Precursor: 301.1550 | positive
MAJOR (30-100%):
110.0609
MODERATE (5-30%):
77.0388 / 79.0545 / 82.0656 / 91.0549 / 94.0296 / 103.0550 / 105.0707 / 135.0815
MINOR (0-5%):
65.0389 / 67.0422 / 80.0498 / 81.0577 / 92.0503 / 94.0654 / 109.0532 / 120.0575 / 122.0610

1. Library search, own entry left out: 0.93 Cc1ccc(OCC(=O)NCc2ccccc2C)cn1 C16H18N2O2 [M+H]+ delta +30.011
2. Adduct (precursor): [M+H]+
3. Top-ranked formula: C17H20N2O3
4. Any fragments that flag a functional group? 91.0549 = benzyl/tropylium, 77.0388 = phenyl
5. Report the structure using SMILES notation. Cc1ccc(OCC(=O)NC(C)c2ccccc2OC)cn1
6. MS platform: Bruker timsTOF Pro 2
7. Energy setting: 60 eV
8. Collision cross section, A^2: 170.4
